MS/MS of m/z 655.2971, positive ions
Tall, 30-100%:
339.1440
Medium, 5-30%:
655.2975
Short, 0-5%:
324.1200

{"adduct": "[2M+Na]+", "formula": "C16H20N4O3", "instrument": "Bruker timsTOF Pro 2", "collision_energy": "20/40/60 eV combined", "ccs": "239.6"}
